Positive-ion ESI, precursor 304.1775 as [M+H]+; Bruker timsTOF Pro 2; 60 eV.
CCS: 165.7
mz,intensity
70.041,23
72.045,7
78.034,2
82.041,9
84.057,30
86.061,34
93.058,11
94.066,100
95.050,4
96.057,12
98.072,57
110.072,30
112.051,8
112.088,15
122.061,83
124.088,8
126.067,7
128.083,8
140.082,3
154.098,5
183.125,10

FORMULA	C15H21N5O2
SMILES	CCn1cnnc1C1CN(Cc2nc(C)ccc2O)CCO1
NAME	2-{[2-(4-ethyl-4H-1,2,4-triazol-3-yl)morpholin-4-yl]methyl}-6-methylpyridin-3-ol
